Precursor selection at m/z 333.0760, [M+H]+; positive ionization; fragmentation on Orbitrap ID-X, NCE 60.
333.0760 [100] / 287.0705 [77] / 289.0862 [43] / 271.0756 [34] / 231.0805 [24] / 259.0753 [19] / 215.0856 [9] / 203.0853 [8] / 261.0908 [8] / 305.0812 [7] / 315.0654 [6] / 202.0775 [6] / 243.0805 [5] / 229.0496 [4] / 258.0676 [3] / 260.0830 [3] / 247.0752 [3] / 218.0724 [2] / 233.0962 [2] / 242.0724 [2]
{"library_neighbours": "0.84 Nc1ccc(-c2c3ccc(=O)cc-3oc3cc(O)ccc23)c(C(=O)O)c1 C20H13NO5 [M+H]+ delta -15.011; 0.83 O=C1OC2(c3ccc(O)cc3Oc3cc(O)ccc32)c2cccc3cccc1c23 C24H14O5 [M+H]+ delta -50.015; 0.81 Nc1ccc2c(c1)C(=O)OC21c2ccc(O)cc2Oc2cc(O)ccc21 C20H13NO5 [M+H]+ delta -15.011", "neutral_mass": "332.0685", "formula": "C20H12O5", "fragments": "289.0862 C19H13O3+, 287.0705 C19H11O3+, 271.0756 C19H11O2+, 261.0908 C18H13O2+, 259.0753 C18H11O2+", "neutral_losses": "CO2 (carbon dioxide) to 289.0862; CH2O2 (formic acid (or H2O + CO)) to 287.0705", "class": "Benzopyrans / 1-benzopyrans", "smiles": "O=C1OC2(c3ccc(O)cc3Oc3cc(O)ccc32)c2ccccc21", "name": "fluorescein"}
